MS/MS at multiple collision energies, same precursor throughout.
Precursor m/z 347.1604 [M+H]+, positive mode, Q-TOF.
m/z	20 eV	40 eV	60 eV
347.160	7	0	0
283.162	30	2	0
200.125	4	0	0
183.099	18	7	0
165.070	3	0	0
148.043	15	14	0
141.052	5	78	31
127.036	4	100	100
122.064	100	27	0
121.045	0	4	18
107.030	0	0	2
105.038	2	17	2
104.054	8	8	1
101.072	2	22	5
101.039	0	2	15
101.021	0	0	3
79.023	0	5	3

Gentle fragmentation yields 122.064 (C4H12NOS+) as the main ion, while stronger fragmentation makes 127.036 (C7H5F2+) the main ion.
1. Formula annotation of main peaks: 283.162 C15H21F2N2O+, 183.099 C11H13F2+, 148.043 C5H10NO2S+, 127.036 C7H5F2+, 122.064 C4H12NOS+, 105.038 C4H9OS+, 101.072 C4H9N2O+
2. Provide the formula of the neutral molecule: C16H24F2N2O2S
3. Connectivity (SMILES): CC(CS(C)=O)NC(=O)NC(c1ccc(F)cc1F)C(C)(C)C
